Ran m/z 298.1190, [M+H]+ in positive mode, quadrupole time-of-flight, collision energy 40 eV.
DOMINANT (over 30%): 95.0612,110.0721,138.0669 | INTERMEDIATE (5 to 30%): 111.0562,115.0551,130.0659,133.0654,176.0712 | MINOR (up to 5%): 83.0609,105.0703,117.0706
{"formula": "C16H15N3O3", "smiles": "Cc1cc(C(=O)NC2CC(C(=O)O)c3ccccc32)ncn1"}
